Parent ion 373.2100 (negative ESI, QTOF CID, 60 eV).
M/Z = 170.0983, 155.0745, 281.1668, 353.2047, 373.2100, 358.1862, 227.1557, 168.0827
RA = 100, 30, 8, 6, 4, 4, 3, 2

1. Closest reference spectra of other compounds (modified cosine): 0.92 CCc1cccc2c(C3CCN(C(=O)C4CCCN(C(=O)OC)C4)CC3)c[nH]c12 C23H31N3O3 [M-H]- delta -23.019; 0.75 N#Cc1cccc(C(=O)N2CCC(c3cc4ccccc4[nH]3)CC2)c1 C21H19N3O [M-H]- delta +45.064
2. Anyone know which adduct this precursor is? [M-H]-
3. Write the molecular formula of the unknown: C22H28F2N2O
4. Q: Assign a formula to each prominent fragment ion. 358.1862 C21H24F2N2O-; 353.2047 C22H26FN2O-; 281.1668 C18H21N2O-; 170.0983 C9H13FNO-; 155.0745 C11H9N-
5. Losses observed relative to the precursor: CH3 (a methyl radical) to 358.1862; FH (hydrogen fluoride) to 353.2047
6. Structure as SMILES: CCc1cccc2c(C3CCN(C(=O)C4CCC(F)(F)CC4)CC3)c[nH]c12
